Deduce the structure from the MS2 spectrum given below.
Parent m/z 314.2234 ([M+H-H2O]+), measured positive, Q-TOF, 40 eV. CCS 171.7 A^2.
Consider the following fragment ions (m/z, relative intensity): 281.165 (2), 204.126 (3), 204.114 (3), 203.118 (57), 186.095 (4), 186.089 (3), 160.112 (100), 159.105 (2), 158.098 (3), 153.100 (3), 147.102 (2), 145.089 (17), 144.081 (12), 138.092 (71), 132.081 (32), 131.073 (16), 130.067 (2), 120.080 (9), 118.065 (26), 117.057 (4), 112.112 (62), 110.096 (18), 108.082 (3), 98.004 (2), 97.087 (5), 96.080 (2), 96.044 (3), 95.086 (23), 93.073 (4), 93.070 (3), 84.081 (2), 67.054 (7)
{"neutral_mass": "331.2260", "precursor_ion": "C19H28N3O+", "fragments": "203.118 C12H15N2O+, 160.112 C11H14N+, 138.092 C8H12NO+, 132.081 C9H10N+, 112.112 C7H14N+", "formula": "C19H29N3O2", "rdbe": "7", "groups": "alcohol; aniline nitrogen; urea; benzene ring; pyrrolidine", "name": "2-(2-hydroxypropan-2-yl)-N-[(1-methyl-1,2,3,4-tetrahydroquinolin-4-yl)methyl]pyrrolidine-1-carboxamide", "smiles": "CN1CCC(CNC(=O)N2CCCC2C(C)(C)O)c2ccccc21"}
